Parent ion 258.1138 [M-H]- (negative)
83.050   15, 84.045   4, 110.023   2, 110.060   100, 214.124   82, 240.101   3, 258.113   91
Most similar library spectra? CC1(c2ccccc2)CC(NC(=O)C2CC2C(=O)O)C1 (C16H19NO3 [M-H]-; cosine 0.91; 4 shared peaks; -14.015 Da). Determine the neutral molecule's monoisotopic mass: 259.1208. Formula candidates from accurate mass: C7H19ClFN5O2 (-0.2 ppm), C15H17NO3 (+0.9 ppm), C12H18FNO4 (-3.5 ppm); 13 CHNOPSFCl formulas within 10 ppm. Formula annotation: C15H17NO3. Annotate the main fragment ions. 214.124 C14H16NO-; 110.060 C6H8NO-; 83.050 C5H7O-. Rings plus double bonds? 8. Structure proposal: O=C(O)C1CC1C(=O)NC1CC(c2ccccc2)C1. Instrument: Bruker timsTOF Pro 2. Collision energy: 20 eV. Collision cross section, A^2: 186.6.
